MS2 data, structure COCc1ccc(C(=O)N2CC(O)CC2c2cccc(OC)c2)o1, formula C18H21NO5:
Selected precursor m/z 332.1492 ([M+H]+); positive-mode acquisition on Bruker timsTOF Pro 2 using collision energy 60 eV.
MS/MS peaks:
Mz: [81.034, 83.050, 111.044, 115.055, 116.062, 127.055, 139.040, 144.057]
intensity: [0.08, 0.14, 1.00, 0.22, 0.25, 0.33, 0.37, 0.65]
CCS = 179.8
